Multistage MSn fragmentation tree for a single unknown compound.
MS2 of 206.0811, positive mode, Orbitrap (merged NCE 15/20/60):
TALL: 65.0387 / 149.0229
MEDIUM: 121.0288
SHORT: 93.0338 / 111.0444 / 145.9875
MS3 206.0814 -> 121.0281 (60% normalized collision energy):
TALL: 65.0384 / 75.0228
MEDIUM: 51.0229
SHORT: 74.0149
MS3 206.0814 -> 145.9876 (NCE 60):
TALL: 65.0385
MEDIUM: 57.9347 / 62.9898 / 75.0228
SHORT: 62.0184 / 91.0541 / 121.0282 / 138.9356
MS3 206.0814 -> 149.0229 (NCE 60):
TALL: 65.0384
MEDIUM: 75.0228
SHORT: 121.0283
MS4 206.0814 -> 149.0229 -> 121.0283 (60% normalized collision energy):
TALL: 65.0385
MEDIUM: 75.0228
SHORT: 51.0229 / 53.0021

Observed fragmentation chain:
C11H12NO3+ -(C4H7NO)-> C7H5O2+
C11H12NO3+ -(C3H7N)-> C8H5O3+ -(CO)-> C7H5O2+
Question: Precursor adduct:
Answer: [M+H]+
Question: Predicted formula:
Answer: C11H11NO3
Question: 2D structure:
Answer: O=C(O)c1cccc(C(=O)NC2CC2)c1
